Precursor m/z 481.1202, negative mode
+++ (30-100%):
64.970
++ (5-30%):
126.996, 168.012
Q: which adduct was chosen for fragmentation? [M+HCOO]-. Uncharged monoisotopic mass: 436.1224. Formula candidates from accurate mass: C18H27F2N2O2PS2 (+0.1 ppm), C21H25ClN2O4S (-0.8 ppm), C24H24ClF3S (-4.4 ppm); 133 CHNOPSFCl formulas within 5 ppm. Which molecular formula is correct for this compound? C21H25ClN2O4S. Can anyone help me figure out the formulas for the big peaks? 168.012 C7H6NO2S-, 126.996 C6H4ClO-, 64.970 HO2S-. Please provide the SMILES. O=C(COc1ccc(S(=O)(=O)NCc2ccccc2)cc1Cl)N1CCCCCC1. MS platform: Orbitrap ID-X. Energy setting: NCE 60.
